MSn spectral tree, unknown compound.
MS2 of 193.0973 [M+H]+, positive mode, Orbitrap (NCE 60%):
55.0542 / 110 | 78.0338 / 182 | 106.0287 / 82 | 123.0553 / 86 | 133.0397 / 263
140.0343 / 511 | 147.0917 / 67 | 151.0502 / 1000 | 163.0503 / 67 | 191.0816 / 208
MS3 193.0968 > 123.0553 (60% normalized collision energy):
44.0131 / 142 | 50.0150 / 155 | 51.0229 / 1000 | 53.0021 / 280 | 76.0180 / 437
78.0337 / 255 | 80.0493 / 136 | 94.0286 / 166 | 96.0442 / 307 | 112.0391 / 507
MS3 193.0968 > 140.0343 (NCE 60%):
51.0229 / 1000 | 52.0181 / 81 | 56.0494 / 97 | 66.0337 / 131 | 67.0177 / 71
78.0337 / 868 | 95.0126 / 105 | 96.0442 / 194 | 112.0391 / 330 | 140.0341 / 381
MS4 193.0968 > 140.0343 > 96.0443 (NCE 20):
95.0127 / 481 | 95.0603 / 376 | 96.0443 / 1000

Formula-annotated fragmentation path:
C10H13N2O2+ -(C4H6O)-> C6H7N2O+
- What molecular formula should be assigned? C10H12N2O2
- Write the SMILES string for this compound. O=C(O)c1ccc(N2CCCC2)nc1
